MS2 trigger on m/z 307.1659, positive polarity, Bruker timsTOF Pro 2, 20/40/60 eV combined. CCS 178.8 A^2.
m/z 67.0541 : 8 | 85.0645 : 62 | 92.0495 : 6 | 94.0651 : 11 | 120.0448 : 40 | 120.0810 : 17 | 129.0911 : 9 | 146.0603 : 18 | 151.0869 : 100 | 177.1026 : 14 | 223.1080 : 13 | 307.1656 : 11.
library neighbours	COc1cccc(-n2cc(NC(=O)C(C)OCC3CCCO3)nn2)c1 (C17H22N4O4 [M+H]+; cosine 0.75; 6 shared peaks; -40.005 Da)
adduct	[M+H]+
neutral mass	306.1580
formula	C16H22N2O4
fragments	223.1080 C11H15N2O3+, 177.1026 C10H13N2O+, 151.0869 C8H11N2O+, 146.0603 C9H8NO+, 120.0810 C8H10N+, 120.0448 C7H6NO+, 94.0651 C6H8N+, 85.0645 C5H9O+
smiles	CNC(=O)c1ccc(NC(=O)C(C)OCC2CCCO2)cc1
